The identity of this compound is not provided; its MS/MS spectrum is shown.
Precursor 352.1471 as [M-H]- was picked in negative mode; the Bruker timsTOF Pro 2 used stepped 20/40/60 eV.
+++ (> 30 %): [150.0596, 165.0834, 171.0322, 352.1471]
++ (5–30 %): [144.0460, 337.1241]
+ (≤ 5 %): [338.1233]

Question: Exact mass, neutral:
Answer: 353.1540
Question: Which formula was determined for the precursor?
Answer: C20H19FN3O2-
Question: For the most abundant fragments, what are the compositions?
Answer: 171.0322 C10H5NO2-; 165.0834 C9H10FN2-; 150.0596 C8H7FN2-
Question: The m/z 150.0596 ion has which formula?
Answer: C8H7FN2-
Question: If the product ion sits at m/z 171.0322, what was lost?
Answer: C10H14FN2
Question: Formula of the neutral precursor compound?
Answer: C20H20FN3O2
Question: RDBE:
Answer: 12
Question: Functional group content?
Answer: amide, methoxy, aniline nitrogen, benzene ring, indole, aryl fluoride
Question: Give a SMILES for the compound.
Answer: COc1cccc2[nH]cc(CC(=O)N3CCN(C)c4ccc(F)cc43)c12
